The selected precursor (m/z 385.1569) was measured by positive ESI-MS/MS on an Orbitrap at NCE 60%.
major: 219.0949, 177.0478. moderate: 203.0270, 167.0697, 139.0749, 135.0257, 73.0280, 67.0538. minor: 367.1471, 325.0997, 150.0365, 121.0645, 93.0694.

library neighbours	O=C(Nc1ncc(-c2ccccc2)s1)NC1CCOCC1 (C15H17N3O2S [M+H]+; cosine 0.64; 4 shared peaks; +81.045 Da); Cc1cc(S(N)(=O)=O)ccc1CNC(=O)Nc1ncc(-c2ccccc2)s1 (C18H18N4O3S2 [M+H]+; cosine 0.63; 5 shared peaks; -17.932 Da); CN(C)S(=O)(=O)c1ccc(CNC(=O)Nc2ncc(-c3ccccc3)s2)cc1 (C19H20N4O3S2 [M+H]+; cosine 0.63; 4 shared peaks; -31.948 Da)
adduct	[M+H]+
candidate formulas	C18H22F2N2O5 (-0.1 ppm), C9H24F4N8S2 (-1.4 ppm), C21H24N2O3S (-3.0 ppm), C13H23ClF6N4 (-5.0 ppm); 59 CHNOPSFCl formulas within 5 ppm
formula	C21H24N2O3S
rdbe	11
smiles	CC(C)c1ccc(-c2csc(NC(=O)C3C4CCC(C4)C3C(=O)O)n2)cc1
